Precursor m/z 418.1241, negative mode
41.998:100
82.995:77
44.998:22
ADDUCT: [M+HCOO]-
CANDIDATE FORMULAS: C19H20FN3O2S (-0.3 ppm), C9H18F3N9O2S (+0.7 ppm), C15H23ClF3NO4 (-2.3 ppm), C13H26Cl2FN5S (-3.0 ppm), C14H20F5N3OS (+3.1 ppm); 52 CHNOPSFCl formulas within 5 ppm
FORMULA: C19H20FN3O2S
PRECURSOR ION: C20H21FN3O4S-
FRAGMENTS: 41.998 CNO-
SMILES: C(=O)(NCc1cccc(F)c1)N1CC2CC(NC(=O)c3cccs3)C1C2
NAME: N-[(3-FLUOROPHENYL)METHYL]-6-(THIOPHENE-2-AMIDO)-2-AZABICYCLO[2.2.1]HEPTANE-2-CARBOXAMIDE
INSTRUMENT: Orbitrap ID-X
COLLISION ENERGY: NCE 60
